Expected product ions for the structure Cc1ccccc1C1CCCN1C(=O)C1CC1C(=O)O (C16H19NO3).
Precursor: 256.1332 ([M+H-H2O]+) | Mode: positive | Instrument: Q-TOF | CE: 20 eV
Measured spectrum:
| M/Z | intensity | label |
| ---: | ---: | ---: |
| 145.1015 | 1.00 | C11H13+ |
| 256.1333 | 0.51 | C16H18NO2+ |
| 164.0710 | 0.25 | C9H10NO2+ |
| 105.0703 | 0.21 | C8H9+ |
| 124.0399 | 0.08 | C6H6NO2+ |
| 112.0397 | 0.05 | C5H6NO2+ |
| 136.0749 | 0.04 | C8H10NO+ |
| 117.0699 | 0.03 | C9H9+ |
| 130.0782 | 0.02 | C10H10+ |
Collision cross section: 155.7
